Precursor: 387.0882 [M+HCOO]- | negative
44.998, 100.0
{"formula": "C16H20Cl2N2O2", "groups": "urea; benzene ring; aryl chloride", "smiles": "C1C(NC(=O)NC2CCOC2C)CC1c1ccc(Cl)c(Cl)c1", "name": "1-[(2R,3R)-2-methyloxolan-3-yl]-3-[(1r,3r)-3-(3,4-dichlorophenyl)cyclobutyl]urea", "instrument": "Orbitrap ID-X", "collision_energy": "NCE 60%"}
